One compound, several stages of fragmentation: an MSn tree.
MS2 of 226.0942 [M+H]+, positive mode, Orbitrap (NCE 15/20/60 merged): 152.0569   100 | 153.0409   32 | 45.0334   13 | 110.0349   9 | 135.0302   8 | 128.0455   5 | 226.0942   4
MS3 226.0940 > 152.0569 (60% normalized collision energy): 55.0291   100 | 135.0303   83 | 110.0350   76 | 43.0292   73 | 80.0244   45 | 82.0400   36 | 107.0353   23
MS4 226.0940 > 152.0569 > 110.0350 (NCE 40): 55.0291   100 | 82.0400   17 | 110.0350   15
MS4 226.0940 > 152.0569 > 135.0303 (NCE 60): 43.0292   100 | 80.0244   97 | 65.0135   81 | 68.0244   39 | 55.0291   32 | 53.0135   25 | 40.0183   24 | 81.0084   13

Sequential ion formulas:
C8H12N5O3+ -(C3H6O2)-> C5H6N5O+ -(CH2N2)-> C4H4N3O+
C8H12N5O3+ -(C3H6O2)-> C5H6N5O+ -(H3N)-> C5H3N4O+
What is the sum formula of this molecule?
C8H11N5O3
Origin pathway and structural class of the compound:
Alkaloids > Pseudoalkaloids > pteridine alkaloids
Proposed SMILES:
Nc1nc(=O)c2ncn(COCCO)c2[nH]1
Exam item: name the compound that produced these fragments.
acyclovir
Known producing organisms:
Epicoccum nigrum
